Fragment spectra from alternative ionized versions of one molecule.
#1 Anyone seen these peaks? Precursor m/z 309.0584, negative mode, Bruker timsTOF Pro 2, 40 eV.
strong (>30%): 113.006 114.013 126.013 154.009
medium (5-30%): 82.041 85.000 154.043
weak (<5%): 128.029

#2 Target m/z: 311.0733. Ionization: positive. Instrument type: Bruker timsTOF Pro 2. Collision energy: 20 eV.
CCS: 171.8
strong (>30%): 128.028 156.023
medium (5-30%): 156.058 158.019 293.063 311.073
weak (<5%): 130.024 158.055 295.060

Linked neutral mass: 310.0657 from 309.0584 as [M-H]-, 310.0660 from 311.0733 as [M+H]+
Formula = C13H15ClN4OS
Fragments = from the [M+H]+ precursor, 293.063 C13H14ClN4S+, 156.058 C8H11ClN+, 156.023 C5H6N3OS+, 128.028 C4H6N3S+
Smiles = Cc1cc(C)c(NC(=O)CSc2nnc(C)[nH]2)c(Cl)c1
Name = N-(2-chloro-4,6-dimethylphenyl)-2-[(5-methyl-4H-1,2,4-triazol-3-yl)sulfanyl]acetamide
